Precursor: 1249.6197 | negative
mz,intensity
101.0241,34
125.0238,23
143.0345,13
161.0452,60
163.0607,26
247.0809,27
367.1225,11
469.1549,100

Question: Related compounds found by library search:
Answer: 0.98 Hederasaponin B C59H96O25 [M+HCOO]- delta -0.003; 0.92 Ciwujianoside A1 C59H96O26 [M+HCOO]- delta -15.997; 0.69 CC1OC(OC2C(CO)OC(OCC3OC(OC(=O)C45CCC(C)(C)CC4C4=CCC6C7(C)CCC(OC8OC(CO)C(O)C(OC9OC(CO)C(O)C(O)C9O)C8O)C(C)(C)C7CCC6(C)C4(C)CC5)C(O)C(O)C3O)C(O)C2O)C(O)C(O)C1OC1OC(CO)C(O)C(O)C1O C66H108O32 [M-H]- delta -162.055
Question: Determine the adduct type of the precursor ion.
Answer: [M+HCOO]-
Question: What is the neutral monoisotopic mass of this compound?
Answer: 1204.6241
Question: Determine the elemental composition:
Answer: C59H96O25
Question: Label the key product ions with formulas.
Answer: 469.1549 C18H29O14-, 367.1225 C14H23O11-, 247.0809 C10H15O7-, 163.0607 C6H11O5-, 161.0452 C6H9O5-, 143.0345 C6H7O4-, 125.0238 C6H5O3-, 101.0241 C4H5O3-
Question: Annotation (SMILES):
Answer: O=C(OC1OC(CO)C(OC2OC(C)C(O)C(O)C2O)C(O)C1O)C12CCC(C)(C)CC1C1=CCC3C4(C)CCC(OC5OCC(O)C(O)C5OC5OC(CO)C(O)C(O)C5OC5OC(C)C(O)C(O)C5O)C(C)(C)C4CCC3(C)C1(C)CC2
Question: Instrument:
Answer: Orbitrap ID-X
Question: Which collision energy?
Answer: NCE 20%
